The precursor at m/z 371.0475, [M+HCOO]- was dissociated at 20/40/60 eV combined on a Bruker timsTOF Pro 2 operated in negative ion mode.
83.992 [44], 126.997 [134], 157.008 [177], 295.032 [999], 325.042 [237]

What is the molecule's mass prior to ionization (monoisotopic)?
326.0492
Formula:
C14H15ClN2O3S
Groups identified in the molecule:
amide; alcohol; benzene ring; thiazole; aryl chloride
Assigned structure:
O=C(NCC(CO)c1ccc(Cl)cc1)c1csc(CO)n1
